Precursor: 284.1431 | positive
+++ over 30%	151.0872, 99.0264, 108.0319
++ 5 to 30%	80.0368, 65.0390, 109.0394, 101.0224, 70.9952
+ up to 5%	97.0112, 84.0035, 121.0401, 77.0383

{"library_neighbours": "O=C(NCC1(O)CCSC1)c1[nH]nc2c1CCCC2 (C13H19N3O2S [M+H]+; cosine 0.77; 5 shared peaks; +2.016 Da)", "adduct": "[M+H]+", "neutral_mass": "283.1354", "formula": "C13H21N3O2S", "precursor_ion": "C13H22N3O2S+", "fragments": "151.0872 C8H11N2O+, 109.0394 C5H5N2O+, 108.0319 C5H4N2O+, 99.0264 C5H7S+, 97.0112 C5H5S+, 80.0368 C4H4N2+, 70.9952 C3H3S+, 65.0390 C5H5+", "smiles": "CC(C)Cc1cc(C(=O)NCC2(O)CCSC2)[nH]n1", "name": "N-[(3-hydroxythiolan-3-yl)methyl]-3-(2-methylpropyl)-1H-pyrazole-5-carboxamide", "instrument": "Bruker timsTOF Pro 2", "collision_energy": "60 eV", "ccs": "170.4"}
